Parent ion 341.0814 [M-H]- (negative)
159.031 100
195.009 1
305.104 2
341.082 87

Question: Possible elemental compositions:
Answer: C17H15ClN4O2 (+0.9 ppm), C11H19ClF4O5 (+8.7 ppm), C17H20ClFO2S (+8.8 ppm); 103 CHNOPSFCl formulas within 10 ppm
Question: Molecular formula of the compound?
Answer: C17H15ClN4O2
Question: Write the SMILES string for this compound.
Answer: O=C(Nc1ccc2nncn2c1)c1c(Cl)cccc1OCC1CC1
Question: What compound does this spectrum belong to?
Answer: 2-chloro-6-(cyclopropylmethoxy)-N-{[1,2,4]triazolo[4,3-a]pyridin-6-yl}benzamide
Question: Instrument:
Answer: Bruker timsTOF Pro 2
Question: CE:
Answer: 20 eV
Question: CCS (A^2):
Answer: 180.7
